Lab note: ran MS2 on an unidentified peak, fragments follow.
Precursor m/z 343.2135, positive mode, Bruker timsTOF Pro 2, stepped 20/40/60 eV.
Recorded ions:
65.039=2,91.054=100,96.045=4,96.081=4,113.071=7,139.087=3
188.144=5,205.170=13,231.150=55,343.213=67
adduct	[M+H]+
formula	C19H26N4O2
name	1-[(1-benzylpiperidin-3-yl)methyl]-3-[(5-methyl-1,2-oxazol-3-yl)methyl]urea
smiles	Cc1cc(CNC(=O)NCC2CCCN(Cc3ccccc3)C2)no1
